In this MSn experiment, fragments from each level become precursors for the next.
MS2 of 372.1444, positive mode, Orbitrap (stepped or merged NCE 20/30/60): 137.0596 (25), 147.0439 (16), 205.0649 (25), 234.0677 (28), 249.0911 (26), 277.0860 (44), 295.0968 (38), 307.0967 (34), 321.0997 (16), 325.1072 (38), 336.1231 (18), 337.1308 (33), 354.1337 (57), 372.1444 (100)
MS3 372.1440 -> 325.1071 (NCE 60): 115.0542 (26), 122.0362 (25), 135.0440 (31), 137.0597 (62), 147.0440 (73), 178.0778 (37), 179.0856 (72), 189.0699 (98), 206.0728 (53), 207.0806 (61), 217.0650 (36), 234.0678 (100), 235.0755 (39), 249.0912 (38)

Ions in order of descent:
C20H22NO6+ -(CH5NO)-> C19H17O5+
1. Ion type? [M+H]+
2. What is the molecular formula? C20H21NO6
3. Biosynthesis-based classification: Alkaloids > Tyrosine alkaloids > Isoquinoline alkaloids
4. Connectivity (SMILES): COc1cc2c(cc1O)C1(Cc3ccc4c(c3C1O)OCO4)[N+](C)([O-])CC2
5. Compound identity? Fumaritine N-oxide
